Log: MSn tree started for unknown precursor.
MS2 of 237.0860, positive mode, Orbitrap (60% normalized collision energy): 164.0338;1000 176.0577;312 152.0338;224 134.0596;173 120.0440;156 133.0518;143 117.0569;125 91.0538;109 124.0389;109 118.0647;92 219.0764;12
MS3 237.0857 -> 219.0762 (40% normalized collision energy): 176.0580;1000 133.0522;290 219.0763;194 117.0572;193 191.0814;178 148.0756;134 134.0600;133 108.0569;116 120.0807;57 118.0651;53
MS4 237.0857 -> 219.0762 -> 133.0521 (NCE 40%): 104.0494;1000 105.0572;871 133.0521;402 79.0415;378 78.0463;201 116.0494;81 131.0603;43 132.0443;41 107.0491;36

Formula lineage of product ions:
C11H13N2O4+ -(H2O)-> C11H11N2O3+ -(C3H4NO2)-> C8H7NO+
Q: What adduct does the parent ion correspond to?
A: [M+H]+
Q: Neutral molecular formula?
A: C11H12N2O4
Q: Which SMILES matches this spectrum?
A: COc1ccc(C(=O)O)cc1N1CCNC1=O
